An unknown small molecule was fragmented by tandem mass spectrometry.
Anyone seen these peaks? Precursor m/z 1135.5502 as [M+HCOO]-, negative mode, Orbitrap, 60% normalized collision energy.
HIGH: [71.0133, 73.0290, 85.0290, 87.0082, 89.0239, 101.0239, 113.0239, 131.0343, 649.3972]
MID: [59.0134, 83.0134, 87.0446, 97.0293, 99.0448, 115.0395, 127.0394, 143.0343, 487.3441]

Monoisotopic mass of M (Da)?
1090.5560
Deduce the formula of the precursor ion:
C54H87O25-
Calculated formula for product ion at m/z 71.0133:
C3H3O2-
From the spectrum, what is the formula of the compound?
C53H86O23
How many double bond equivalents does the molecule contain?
11
Biosynthetic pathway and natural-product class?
Terpenoids; Triterpenoids
Which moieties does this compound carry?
ester, alcohol, glycoside
Proposed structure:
C1(OC2OCC(O)C(O)C2O)C(C)OC(OC2C(OC(=O)C34CCC(C)(C)CC3C3=CCC5C6(C)CC(O)C(OC7OC(CO)C(O)C(O)C7O)C(C)(CO)C6CCC5(C)C3(C)CC4)OC(CO)C(O)C2O)C(O)C1O
Taxonomic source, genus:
Polygala
